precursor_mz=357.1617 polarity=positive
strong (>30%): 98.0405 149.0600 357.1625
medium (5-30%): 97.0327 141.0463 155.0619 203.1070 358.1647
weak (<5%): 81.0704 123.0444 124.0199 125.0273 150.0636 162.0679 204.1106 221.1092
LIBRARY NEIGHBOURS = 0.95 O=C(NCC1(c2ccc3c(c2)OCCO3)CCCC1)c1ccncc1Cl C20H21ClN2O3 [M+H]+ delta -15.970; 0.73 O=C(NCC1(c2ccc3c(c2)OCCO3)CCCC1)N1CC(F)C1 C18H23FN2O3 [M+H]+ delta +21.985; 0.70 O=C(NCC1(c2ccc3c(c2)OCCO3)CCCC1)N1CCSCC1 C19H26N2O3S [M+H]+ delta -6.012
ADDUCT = [M+H]+
CANDIDATE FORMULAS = C13H27ClFN4O2P (0.0 ppm), C13H21FN8OS (+0.3 ppm), C20H21FN2O3 (+2.3 ppm), C15H22ClFN6O (+4.7 ppm), C18H20F4N2O (+9.1 ppm); 70 CHNOPSFCl formulas within 10 ppm
FORMULA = C20H21FN2O3
FRAGMENTS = 221.1092 C12H14FN2O+, 203.1070 C13H15O2+, 155.0619 C7H8FN2O+, 149.0600 C9H9O2+, 141.0463 C6H6FN2O+, 98.0405 C5H5FN+, 97.0327 C5H4FN+
SMILES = O=C(NCC1(c2ccc3c(c2)OCCO3)CCCC1)c1ccncc1F
INSTRUMENT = Bruker timsTOF Pro 2
COLLISION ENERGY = stepped 20/40/60 eV
CCS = 191.4
